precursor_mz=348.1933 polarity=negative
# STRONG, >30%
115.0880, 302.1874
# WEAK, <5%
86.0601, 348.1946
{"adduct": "[M+HCOO]-", "neutral_mass": "303.1947", "formula": "C17H25N3O2", "fragments": "302.1874 C17H24N3O2-; 115.0880 C5H11N2O-", "neutral_losses": "CH2O2 (formic acid from the adduct) to 302.1874", "groups": "amide; urea; benzene ring", "smiles": "C1c2ccccc2CC1(C)CNC(=O)NCC(C)(C)C(N)=O", "instrument": "Bruker timsTOF Pro 2", "collision_energy": "20 eV", "ccs": "189.0"}
